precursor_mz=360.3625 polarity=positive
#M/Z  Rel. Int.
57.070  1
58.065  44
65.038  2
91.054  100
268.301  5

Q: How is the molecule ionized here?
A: [M]+
Q: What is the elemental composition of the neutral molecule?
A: C25H46N+
Q: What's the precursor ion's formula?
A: C25H46N+
Q: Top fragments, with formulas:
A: 268.301 C18H38N+; 91.054 C7H7+; 58.065 C3H8N+
Q: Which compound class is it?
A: Phenylmethylamines
Q: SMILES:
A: CCCCCCCCCCCCCCCC[N+](C)(C)Cc1ccccc1
Q: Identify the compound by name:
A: Cetalkonium
Q: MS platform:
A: Orbitrap ID-X
Q: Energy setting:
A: NCE 60
